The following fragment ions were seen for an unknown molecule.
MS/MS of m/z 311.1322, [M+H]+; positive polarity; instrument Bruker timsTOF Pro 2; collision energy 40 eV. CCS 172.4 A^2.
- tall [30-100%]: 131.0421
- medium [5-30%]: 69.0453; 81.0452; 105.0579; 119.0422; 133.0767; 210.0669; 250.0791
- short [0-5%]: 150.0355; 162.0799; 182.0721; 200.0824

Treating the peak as [M+H]+ leaves a neutral of 311.1322 - 1.0073 = 310.1249 Da.
Even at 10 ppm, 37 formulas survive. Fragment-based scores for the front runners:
C15H20FN2O2P +0.9 ppm, 100%
C14H16F2N4O2 +2.6 ppm, 100%
C12H21F2N2O3P -2.8 ppm, 97%
C9H17ClF2N8 +5.3 ppm, 96%
Tied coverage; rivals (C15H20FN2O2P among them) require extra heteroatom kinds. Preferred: C14H16F2N4O2, +2.6 ppm, RDBE 8.
So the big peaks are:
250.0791 C12H10F2N3O+, loss of C2H7NO
131.0421 C5H5F2N2+, loss of C9H12N2O2
119.0422 C4H5F2N2+, loss of C10H12N2O2
81.0452 C4H5N2+, loss of C10H12F2N2O2
69.0453 C3H5N2+, loss of C11H12F2N2O2
Substructures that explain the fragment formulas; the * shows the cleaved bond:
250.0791 *C(=O)c1ccc(NCc2nccn2C(F)F)cc1
131.0421 *Cc1nccn1C(F)F
119.0422 *c1nccn1C(F)F
81.0452 *Cc1nccn1*
Correct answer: CON(C)C(=O)c1ccc(NCc2nccn2C(F)F)cc1 with formula C14H16F2N4O2
